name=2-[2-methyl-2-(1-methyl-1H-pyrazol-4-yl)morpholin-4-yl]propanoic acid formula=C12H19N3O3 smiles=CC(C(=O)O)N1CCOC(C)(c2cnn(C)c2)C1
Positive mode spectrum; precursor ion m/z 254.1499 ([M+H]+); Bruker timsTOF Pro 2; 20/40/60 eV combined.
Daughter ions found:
84.045|14,95.062|10,99.068|45,109.077|16
121.077|14,123.092|19,133.076|12,134.073|11
150.103|55,172.097|39,181.122|100,254.151|38
